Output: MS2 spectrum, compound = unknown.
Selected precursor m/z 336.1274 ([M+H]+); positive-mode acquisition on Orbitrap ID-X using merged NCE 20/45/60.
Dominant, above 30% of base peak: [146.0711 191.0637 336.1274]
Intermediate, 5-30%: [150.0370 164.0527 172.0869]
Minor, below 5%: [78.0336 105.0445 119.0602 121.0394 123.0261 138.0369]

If [M+H]+ is correct, the neutral compound is 336.1274 - 1.0073 = 335.1201 Da.
Considering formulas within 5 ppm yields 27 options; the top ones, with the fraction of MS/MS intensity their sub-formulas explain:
C17H19ClFN3O +0.2 ppm, 83%
C18H17N5S -1.0 ppm, 99%
C12H16F3N5O3 -1.2 ppm, 77%
C15H18FN5OS -4.4 ppm, 100%
Tie-break: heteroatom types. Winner C18H17N5S (-1.0 ppm, RDBE 13); runner-up C15H18FN5OS needs more element kinds.
Working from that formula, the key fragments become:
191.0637 C10H11N2S+, loss of C8H7N3
172.0869 C10H10N3+, loss of C8H8N2S
150.0370 C8H8NS+, loss of C10H10N4
146.0711 C8H8N3+, loss of C10H10N2S
119.0602 C7H7N2+, loss of C11H11N3S
Fragment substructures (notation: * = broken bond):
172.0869 *CCN(CC*)c1ncccc1C#N
150.0370 *c1nc2c(C)cccc2s1
Our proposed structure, Cc1cccc2sc(N3CCN(c4ncccc4C#N)CC3)nc12, matches the formula C18H17N5S.
